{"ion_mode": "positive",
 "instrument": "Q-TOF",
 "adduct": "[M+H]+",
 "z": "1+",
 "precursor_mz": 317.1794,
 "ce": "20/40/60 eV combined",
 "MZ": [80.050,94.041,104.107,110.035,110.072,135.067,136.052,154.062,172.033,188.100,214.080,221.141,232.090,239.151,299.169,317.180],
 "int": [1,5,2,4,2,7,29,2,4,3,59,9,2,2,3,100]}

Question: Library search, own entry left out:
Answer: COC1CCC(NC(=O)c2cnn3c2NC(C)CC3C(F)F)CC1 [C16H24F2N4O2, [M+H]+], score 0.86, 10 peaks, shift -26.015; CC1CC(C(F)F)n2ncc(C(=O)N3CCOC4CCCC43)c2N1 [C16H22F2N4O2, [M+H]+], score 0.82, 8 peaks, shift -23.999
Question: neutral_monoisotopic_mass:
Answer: 316.1711
Question: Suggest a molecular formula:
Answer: C14H22F2N4O2
Question: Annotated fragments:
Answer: 214.080 C9H10F2N3O+, 172.033 C6H4F2N3O+, 110.035 C4H4N3O+
Question: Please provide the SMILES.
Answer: C1(C(F)F)CC(C)Nc2c(C(=O)NC(CO)C(C)C)cnn21
